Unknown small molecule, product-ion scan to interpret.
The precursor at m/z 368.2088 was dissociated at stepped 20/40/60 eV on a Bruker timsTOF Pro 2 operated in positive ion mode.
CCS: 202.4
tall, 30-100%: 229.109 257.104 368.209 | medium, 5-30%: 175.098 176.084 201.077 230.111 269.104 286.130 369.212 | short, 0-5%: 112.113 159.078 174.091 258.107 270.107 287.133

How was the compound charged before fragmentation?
[M+H]+
Composition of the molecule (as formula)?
C20H25N5O2
Structural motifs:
amide, lactam, benzene ring
Candidate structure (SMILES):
Cn1cnnc1-c1ccc(NC(=O)C2CC(=O)N(C3CCCCC3)C2)cc1
Annotated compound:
1-cyclohexyl-N-[4-(4-methyl-4H-1,2,4-triazol-3-yl)phenyl]-5-oxopyrrolidine-3-carboxamide
